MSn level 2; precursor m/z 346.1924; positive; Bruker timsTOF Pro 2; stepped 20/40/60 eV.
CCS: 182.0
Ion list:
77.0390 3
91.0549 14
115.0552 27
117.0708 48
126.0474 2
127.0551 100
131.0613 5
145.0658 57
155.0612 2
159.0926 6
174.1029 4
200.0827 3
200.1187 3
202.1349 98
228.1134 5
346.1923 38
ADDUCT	[M+H]+
FORMULA	C22H23N3O
SMILES	N#Cc1ccccc1N1CCCN(C(=O)C2CC2c2ccccc2)CC1
